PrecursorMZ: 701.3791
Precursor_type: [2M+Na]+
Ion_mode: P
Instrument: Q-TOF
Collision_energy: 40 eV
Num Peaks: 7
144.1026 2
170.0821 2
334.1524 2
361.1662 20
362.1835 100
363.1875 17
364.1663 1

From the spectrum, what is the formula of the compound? C20H25N3O2
Library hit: 1-(2-methylpropyl)-N-{3-[(2-oxo-1,2-dihydropyrimidin-1-yl)methyl]phenyl}cyclobutane-1-carboxamide
Tentative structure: CC(C)CC1(C(=O)Nc2cccc(Cn3cccnc3=O)c2)CCC1
